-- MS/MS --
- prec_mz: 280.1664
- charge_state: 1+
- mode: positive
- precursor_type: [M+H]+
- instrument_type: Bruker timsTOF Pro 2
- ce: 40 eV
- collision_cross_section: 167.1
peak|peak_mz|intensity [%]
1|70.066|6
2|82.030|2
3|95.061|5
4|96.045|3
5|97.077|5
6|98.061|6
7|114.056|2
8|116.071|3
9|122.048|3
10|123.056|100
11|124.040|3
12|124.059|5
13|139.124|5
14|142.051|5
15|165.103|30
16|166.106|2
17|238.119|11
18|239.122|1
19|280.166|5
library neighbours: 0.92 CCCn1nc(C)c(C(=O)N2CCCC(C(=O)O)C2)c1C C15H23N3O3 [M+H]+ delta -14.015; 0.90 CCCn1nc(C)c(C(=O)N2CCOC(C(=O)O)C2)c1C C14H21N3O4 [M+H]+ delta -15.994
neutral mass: 279.1583
candidate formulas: C14H21N3O3 (+3.0 ppm), C13H26ClNO3 (-3.6 ppm), C9H22ClN7O (+6.0 ppm); 12 CHNOPSFCl formulas within 10 ppm
formula: C14H21N3O3
fragments: 238.119 C11H16N3O3+, 165.103 C9H13N2O+, 142.051 C6H8NO3+, 139.124 C8H15N2+, 123.056 C6H7N2O+, 98.061 C5H8NO+, 95.061 C5H7N2+, 70.066 C4H8N+
groups: carboxylic acid; amide; pyrrolidine; pyrazole
smiles: CCCn1nc(C)c(C(=O)N2CCC(C(=O)O)C2)c1C
